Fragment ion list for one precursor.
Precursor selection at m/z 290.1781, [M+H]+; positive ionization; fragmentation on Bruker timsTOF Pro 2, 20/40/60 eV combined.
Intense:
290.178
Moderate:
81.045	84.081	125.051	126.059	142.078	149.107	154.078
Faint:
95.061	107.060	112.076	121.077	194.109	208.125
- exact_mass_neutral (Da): 289.1703
- Any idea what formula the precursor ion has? C15H21FN5+
- For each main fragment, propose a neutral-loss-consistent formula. 154.078 C7H9FN3+, 142.078 C6H9FN3+, 126.059 C6H7FN2+
- Ion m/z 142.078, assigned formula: C6H9FN3+
- Precursor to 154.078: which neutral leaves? C8H12N2
- Informative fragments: 84.081 = tetrahydropyridinium (piperidine type)
- Provide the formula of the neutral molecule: C15H20FN5
- Total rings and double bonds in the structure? 8
- Please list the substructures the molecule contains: aniline nitrogen; piperidine; pyrazole; pyrimidine; aryl fluoride
- Propose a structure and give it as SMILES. C1CC(Cc2ccn[nH]2)CCN1c1nc(C)nc(C)c1F
